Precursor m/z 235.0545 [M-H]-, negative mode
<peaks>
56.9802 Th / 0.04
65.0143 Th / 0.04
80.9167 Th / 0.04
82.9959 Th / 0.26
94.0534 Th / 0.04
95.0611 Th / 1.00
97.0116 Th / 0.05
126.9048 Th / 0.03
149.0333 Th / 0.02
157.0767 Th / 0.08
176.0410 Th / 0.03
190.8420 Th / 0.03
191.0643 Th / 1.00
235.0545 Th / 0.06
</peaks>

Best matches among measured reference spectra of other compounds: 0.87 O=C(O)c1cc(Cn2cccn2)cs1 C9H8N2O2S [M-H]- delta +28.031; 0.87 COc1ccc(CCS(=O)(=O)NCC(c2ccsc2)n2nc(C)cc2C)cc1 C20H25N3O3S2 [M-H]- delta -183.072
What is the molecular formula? C11H12N2O2S
Assign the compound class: Organoheterocyclic compounds > Thiophenes > Thiophene carboxylic acids and derivatives
Structural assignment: Cc1cc(C)n(Cc2csc(C(=O)O)c2)n1
Instrument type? Orbitrap ID-X, MSn scans merged into one pseudo-MS2
Collision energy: NCE 15/20/40/60 merged
